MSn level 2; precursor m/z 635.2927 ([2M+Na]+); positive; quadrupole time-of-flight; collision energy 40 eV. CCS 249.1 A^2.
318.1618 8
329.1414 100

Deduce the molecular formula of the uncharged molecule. C15H22N4OS
